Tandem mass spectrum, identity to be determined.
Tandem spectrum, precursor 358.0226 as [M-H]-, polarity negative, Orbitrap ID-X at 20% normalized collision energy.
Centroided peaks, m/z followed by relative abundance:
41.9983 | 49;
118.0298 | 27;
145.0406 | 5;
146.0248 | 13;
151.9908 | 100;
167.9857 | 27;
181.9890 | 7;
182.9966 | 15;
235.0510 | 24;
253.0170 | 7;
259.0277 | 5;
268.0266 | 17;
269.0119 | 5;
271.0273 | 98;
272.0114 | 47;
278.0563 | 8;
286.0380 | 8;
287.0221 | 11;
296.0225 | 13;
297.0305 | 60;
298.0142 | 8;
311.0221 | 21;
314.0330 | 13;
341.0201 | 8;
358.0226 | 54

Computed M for [M-H]-: 358.0226 + 1.0073 = 359.0299
61 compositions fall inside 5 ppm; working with C16H10ClN3O5 (-2.8 ppm; RDBE 13).
Interpreting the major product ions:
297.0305 C15H8ClN3O2-, loss of CHO3
272.0114 C14H7ClNO3-, loss of C2H2N2O2
271.0273 C14H8ClN2O2-, loss of C2HNO3
118.0298 C7H4NO-, loss of C9H5ClN2O4
41.9983 CNO-, loss of C15H9ClN2O4; cyanate
Answer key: 3-[(3-chloro-4-hydroxyphenyl)amino]-4-(2-nitrophenyl)-2,5-dihydro-1H-pyrrole-2,5-dione (C16H10ClN3O5); SMILES O=C1NC(=O)C(c2ccccc2[N+](=O)[O-])=C1Nc1ccc(O)c(Cl)c1
